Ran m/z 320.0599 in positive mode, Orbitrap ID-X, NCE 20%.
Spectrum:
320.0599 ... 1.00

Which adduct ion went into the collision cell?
[M+H]+
Give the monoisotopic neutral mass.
319.0524
Formula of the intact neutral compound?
C15H11ClFN3O2
Identify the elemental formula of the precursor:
C15H12ClFN3O2+
What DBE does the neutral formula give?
11
